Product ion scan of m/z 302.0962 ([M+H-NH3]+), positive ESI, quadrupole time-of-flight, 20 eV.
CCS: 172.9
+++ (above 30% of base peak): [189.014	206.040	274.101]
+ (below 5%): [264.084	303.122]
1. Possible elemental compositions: C15H18N4O2S (+1.3 ppm), C10H21F3N4S2 (-1.6 ppm), C9H20F2N4O4S (-5.8 ppm), C7H14F4N8O2 (-6.6 ppm), C10H24FN2O4PS (-7.5 ppm); 58 CHNOPSFCl formulas within 10 ppm
2. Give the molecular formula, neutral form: C15H18N4O2S
3. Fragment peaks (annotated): 274.101 C14H16N3OS+, 206.040 C9H8N3OS+, 189.014 C9H5N2OS+
4. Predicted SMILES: CC(C)(C)C(NC(=O)c1csc(-c2ccccn2)n1)C(N)=O
